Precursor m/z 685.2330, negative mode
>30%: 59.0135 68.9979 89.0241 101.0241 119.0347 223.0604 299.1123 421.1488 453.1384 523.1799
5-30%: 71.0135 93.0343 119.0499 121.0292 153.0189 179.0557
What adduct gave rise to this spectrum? [M-H]-. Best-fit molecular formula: C31H42O17. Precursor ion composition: C31H41O17-. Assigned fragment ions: 523.1799 C25H31O12-, 453.1384 C21H25O11-, 421.1488 C21H25O9-, 299.1123 C14H19O7-, 101.0241 C4H5O3-, 89.0241 C3H5O3-, 68.9979 C3HO2-, 59.0135 C2H3O2-. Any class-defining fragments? 59.0135 = acetate or sugar cross-ring ion. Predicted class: Lipids and lipid-like molecules > Saccharolipids. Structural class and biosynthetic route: Terpenoids; Monoterpenoids. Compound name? Nuezhenide. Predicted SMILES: CC=C1C(OC2OC(CO)C(O)C(O)C2O)OC=C(C(=O)OC)C1CC(=O)OCC1OC(OCCc2ccc(O)cc2)C(O)C(O)C1O. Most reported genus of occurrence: Ligustrum. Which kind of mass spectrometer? Orbitrap ID-X, MSn scans merged into one pseudo-MS2. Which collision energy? merged NCE 20/30/40/60.
